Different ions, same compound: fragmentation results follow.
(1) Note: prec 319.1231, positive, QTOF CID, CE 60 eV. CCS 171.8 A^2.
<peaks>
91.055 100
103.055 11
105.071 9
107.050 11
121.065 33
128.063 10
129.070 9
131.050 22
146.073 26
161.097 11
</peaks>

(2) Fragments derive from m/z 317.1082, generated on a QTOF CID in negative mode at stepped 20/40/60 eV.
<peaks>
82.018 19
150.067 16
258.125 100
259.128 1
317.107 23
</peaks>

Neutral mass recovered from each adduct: 318.1158 from 319.1231 as [M+H]+, 318.1155 from 317.1082 as [M-H]-.
- Empirical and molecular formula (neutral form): C15H18N4O2S
- Annotate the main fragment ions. from the [M-H]- precursor, 82.018 C3H2N2O-
- Translate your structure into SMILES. COc1ccccc1C1CCCN1CC(=O)Nc1nncs1
